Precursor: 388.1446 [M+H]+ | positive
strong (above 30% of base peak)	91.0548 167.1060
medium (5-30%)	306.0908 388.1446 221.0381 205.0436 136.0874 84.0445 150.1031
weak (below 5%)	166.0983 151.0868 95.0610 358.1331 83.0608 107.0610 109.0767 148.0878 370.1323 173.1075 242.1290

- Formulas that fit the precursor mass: C18H21N5O3S (+2.1 ppm), C17H24Cl2FN5 (-5.1 ppm), C13H24F6NO3P (-6.4 ppm), C17H26ClF4NS (-9.7 ppm); 111 CHNOPSFCl formulas within 10 ppm
- Molecular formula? C18H21N5O3S
- Any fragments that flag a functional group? 91.0548 = benzyl/tropylium
- Connectivity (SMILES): Cn1cc(C2OCCC2NS(=O)(=O)c2cnn(Cc3ccccc3)c2)cn1
- Instrument: Bruker timsTOF Pro 2
- Collision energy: stepped 20/40/60 eV
- CCS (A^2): 188.9
